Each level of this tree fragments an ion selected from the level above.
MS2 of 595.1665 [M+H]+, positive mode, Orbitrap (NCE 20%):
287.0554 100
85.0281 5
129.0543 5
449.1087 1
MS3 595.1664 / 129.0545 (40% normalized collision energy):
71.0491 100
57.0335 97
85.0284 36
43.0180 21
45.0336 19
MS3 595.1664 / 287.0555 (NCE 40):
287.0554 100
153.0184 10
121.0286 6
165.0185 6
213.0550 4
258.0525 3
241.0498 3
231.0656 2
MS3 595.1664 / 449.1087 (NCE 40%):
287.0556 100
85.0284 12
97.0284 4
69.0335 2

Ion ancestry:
C27H31O15+, minus C21H22O12 gives C6H9O3+
C27H31O15+, minus C12H20O9 gives C15H11O6+
C27H31O15+, minus C6H10O4 gives C21H21O11+
{"formula": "C27H30O15", "class": "Flavonoids / Flavonoid glycosides", "np_class": "Shikimates and Phenylpropanoids > Flavonoids > Flavonols", "smiles": "CC1OC(OC2C(Oc3cc(O)c4c(=O)c(O)c(-c5ccc(O)cc5)oc4c3)OC(CO)C(O)C2O)C(O)C(O)C1O", "name": "kaempferol-7-O-hexosyl(1-2)deoxyhexoside", "reported_from": "Camellia sinensis"}
